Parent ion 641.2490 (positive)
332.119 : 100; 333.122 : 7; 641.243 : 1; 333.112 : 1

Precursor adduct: [2M+Na]+
Give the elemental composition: C15H17F2N3O2
Instrument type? Bruker timsTOF Pro 2
Which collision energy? 20 eV
Collision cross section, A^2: 234.7
